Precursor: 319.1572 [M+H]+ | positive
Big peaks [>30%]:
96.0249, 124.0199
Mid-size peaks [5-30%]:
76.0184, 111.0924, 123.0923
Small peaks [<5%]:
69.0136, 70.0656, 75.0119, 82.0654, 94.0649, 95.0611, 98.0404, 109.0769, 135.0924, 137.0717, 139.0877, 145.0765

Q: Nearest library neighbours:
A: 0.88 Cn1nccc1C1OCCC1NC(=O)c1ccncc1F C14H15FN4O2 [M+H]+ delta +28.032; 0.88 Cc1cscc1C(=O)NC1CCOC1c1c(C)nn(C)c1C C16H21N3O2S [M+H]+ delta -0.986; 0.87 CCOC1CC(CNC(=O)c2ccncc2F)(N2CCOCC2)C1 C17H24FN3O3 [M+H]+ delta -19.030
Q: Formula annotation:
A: C16H19FN4O2
Q: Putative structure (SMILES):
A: Cc1c(C2OCCC2NC(=O)c2ccncc2F)c(C)nn1C
Q: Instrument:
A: Bruker timsTOF Pro 2
Q: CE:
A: 60 eV
Q: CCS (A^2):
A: 174.5
